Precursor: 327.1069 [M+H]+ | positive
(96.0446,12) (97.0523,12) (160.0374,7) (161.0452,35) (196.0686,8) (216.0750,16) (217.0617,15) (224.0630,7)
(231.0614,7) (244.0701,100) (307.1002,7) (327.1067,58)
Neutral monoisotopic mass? 326.0991. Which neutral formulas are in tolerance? C14H13F3N4O2 (+1.7 ppm), C16H19FO4S (+2.5 ppm), C13H24Cl2N2OS (+3.0 ppm); 70 CHNOPSFCl formulas within 10 ppm. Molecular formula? C14H13F3N4O2. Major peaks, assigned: 244.0701 C10H9F3N3O+; 224.0630 C10H8F2N3O+; 216.0750 C9H9F3N3+; 196.0686 C9H8F2N3+; 96.0446 C5H6NO+. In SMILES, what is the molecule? n1(Cc2cc(C)on2)c(=O)c2c(C(F)(F)F)cc(C)nc2n1C. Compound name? 1,6-dimethyl-2-[(5-methyl-1,2-oxazol-3-yl)methyl]-4-(trifluoromethyl)-1H,2H,3H-pyrazolo[3,4-b]pyridin-3-one. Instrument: Bruker timsTOF Pro 2. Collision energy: stepped 20/40/60 eV. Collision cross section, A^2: 166.7.
